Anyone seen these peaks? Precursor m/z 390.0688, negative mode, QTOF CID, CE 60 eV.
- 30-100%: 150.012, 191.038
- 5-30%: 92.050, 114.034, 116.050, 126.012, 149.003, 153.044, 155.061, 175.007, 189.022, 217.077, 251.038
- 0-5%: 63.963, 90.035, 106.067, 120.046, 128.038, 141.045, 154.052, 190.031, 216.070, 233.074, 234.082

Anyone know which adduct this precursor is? [M-H]-
What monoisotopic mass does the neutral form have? 391.0757
Possible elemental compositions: C11H18FNO13 (-0.4 ppm), C9H11F6N9S (-0.4 ppm), C18H18ClN3O3S (+0.9 ppm), C16H14F5N3OS (-4.3 ppm), C13H22Cl2F2N3O2P (-8.7 ppm); 175 CHNOPSFCl formulas within 10 ppm
Empirical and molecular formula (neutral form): C18H18ClN3O3S
Peak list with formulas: 191.038 C10H8ClN2-, 189.022 C10H6ClN2-, 175.007 C9H4ClN2-, 155.061 C10H7N2-, 116.050 C8H6N-, 92.050 C6H6N-
Calc. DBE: 11
Compound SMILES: COCc1ccccc1NS(=O)(=O)c1cnn(-c2ccccc2Cl)c1C
What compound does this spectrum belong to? 1-(2-chlorophenyl)-N-[2-(methoxymethyl)phenyl]-5-methyl-1H-pyrazole-4-sulfonamide
